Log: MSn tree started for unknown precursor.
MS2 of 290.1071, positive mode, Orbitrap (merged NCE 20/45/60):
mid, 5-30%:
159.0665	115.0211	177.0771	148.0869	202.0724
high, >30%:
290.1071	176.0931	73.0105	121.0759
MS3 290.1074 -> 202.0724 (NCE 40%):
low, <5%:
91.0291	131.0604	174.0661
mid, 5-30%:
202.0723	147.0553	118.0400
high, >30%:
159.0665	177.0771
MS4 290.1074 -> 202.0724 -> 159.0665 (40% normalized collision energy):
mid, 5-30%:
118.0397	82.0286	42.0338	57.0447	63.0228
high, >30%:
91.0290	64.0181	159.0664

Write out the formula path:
C13H16N5OS+ -(C4H8S)-> C9H8N5O+ -(CHNO)-> C8H7N4+
What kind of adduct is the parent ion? [M+H]+. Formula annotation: C13H15N5OS. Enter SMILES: Cc1nc(-c2ccnc(NC(=O)CC3CSC3)c2)n[nH]1.
